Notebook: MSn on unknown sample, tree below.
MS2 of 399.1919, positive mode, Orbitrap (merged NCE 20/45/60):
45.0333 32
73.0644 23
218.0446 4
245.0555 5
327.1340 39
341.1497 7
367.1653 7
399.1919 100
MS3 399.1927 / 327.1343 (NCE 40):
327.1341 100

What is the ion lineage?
C22H27N2O5+, minus C4H8O gives C18H19N2O4+
ADDUCT: [M+H]+
FORMULA: C22H26N2O5
SMILES: COCCCn1c(C2CCCCC2)nc2oc3cc(OC)ccc3c(=O)c2c1=O
